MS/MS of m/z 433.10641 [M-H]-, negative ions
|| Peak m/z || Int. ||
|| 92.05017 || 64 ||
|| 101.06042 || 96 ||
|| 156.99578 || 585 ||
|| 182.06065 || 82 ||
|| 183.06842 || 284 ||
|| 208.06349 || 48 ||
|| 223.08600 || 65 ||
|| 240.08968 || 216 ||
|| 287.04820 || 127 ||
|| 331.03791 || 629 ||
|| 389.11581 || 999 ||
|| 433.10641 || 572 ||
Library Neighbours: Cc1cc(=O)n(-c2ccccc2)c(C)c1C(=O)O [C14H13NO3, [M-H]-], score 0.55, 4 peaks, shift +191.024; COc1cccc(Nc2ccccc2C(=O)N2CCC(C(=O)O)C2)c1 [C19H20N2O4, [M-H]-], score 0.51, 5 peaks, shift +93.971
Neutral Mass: 434.1148
Formula: C20H22N2O7S
Class: Benzoic acids and derivatives
Smiles: CC(C)(C)C(=O)Oc1ccc(S(=O)(=O)Nc2ccccc2C(=O)NCC(=O)O)cc1
Name: Sivelestat
Instrument: Orbitrap ID-X
Collision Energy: merged NCE 20/30/60
